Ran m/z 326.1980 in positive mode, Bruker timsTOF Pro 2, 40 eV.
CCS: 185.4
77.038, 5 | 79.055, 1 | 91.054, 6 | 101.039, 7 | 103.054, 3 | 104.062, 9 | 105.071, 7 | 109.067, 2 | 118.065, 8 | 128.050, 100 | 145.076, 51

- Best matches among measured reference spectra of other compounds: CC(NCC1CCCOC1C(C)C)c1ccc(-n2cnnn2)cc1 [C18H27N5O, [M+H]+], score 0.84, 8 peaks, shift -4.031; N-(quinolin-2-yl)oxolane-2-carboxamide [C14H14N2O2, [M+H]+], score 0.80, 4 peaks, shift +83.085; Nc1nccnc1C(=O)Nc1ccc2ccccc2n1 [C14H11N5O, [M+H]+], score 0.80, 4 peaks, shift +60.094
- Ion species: [M+H]+
- Mass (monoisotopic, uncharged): 325.1903
- Elemental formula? C18H23N5O
- Annotate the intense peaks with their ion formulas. 118.065 C8H8N+; 105.071 C8H9+; 104.062 C8H8+; 101.039 C8H5+; 91.054 C7H7+
- Substructures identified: secondary amine; benzene ring
- Elucidated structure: CC(NC1C2CCOC2C12CCC2)c1ccc(-n2cnnn2)cc1
- Title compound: N-{1-[4-(1H-1,2,3,4-tetrazol-1-yl)phenyl]ethyl}-4-oxaspiro[bicyclo[3.2.0]heptane-6,1'-cyclobutan]-7-amine
